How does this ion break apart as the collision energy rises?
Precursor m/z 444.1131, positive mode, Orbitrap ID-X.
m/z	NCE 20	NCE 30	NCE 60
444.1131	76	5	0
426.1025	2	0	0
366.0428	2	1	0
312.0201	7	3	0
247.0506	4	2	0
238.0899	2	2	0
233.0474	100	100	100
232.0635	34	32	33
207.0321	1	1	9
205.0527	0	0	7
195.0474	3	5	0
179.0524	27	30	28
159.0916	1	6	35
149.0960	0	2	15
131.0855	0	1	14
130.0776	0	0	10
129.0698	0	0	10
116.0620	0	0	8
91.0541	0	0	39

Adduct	[M+H]+
Formula	C22H22ClN3O3S
Smiles	O=c1ccc(-c2ccc(Cl)cc2)nn1CCNS(=O)(=O)c1ccc2c(c1)CCCC2
